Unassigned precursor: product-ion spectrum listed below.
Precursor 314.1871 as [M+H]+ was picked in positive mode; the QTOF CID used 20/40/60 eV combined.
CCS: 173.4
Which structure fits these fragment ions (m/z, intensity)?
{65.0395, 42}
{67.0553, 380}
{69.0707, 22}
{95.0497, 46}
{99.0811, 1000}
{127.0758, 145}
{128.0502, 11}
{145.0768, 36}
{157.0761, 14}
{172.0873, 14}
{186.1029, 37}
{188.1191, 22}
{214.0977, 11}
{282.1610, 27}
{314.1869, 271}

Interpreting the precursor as [M+H]+ gives M = 314.1871 - 1.0073, i.e. 313.1798 Da.
Formula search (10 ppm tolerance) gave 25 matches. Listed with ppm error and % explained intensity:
C18H23N3O2 +2.5 ppm, 100%
C16H28NO3P -2.7 ppm, 99%
C17H28ClNO2 -3.3 ppm, 99%
We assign C18H23N3O2, which fits the MS/MS peaks best (+2.5 ppm; RDBE = 9).
Fragment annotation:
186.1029 C11H12N3+, loss of C7H12O2
145.0768 C9H9N2+, loss of C9H15NO2
127.0758 C7H11O2+, loss of C11H13N3
99.0811 C6H11O+, loss of C12H13N3O
95.0497 C6H7O+, loss of C12H17N3O
67.0553 C5H7+, loss of C13H17N3O2
65.0395 C5H5+, loss of C13H19N3O2
Bond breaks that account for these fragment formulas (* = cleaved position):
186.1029 *N1CCN(c2ccccc2C#N)CC1
127.0758 *C(=O)C1(COC)CCC1
99.0811 *C1(COC)CCC1
95.0497 *CC1(C(*)=O)CCC1
Result: 2-{4-[1-(methoxymethyl)cyclobutanecarbonyl]piperazin-1-yl}benzonitrile | C18H23N3O2 | COCC1(C(=O)N2CCN(c3ccccc3C#N)CC2)CCC1
Alternative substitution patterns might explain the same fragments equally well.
